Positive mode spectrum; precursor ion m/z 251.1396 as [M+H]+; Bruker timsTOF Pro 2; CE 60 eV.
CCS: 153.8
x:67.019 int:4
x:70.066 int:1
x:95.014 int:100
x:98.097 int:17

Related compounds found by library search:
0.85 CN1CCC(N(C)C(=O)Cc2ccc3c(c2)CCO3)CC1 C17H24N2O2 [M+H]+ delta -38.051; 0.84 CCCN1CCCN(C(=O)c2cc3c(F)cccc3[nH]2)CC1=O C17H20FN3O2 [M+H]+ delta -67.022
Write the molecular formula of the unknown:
C13H18N2O3
Peak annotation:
98.097 C6H12N+; 95.014 C5H3O2+; 67.019 C4H3O+
Deduced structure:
CC(=O)N1CCC(CNC(=O)c2ccoc2)CC1
Assigned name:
N-[(1-acetylpiperidin-4-yl)methyl]furan-3-carboxamide
